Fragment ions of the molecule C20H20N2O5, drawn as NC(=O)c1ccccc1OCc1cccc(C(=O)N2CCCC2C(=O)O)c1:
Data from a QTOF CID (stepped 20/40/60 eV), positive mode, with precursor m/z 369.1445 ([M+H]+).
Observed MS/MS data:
- (91.055 51) = C7H7+
- (119.050 100) = C8H7O+
- (134.061 5) = C8H8NO+
- (135.045 10) = C8H7O2+
- (232.097 39) = C13H14NO3+
- (249.124 2)
- (254.081 7) = C15H12NO3+
- (255.069 7)
- (324.124 7) = C19H18NO4+
- (369.145 6) = C20H21N2O5+
CCS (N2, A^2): 179.8
